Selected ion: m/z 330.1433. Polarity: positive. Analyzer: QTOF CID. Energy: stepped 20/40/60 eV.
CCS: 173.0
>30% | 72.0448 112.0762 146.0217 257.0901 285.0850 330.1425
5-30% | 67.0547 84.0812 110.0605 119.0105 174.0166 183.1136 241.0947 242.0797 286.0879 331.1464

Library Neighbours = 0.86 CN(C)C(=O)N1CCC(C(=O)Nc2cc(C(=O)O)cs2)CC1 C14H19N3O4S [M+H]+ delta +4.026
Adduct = [M+H]+
Formula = C15H18F3N3O2
Precursor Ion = C15H19F3N3O2+
Fragments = 285.0850 C13H12F3N2O2+; 112.0762 C6H10NO+; 72.0448 C3H6NO+
Neutral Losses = C2H7N (dimethylamine or ethylamine) to 285.0850
Diagnostic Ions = 84.0812 = tetrahydropyridinium (piperidine type)
Groups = amide, urea, benzene ring, piperidine, aryl fluoride
Smiles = CN(C)C(=O)N1CCC(C(=O)Nc2cc(F)c(F)cc2F)CC1
